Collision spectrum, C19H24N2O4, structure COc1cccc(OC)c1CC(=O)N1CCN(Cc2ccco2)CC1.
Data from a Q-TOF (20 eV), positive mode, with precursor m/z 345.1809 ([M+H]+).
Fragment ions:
81.0335;380
85.0760;64
87.0917;32
151.0758;342
167.1186;1000
263.1395;74
345.1809;670
CCS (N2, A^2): 179.9
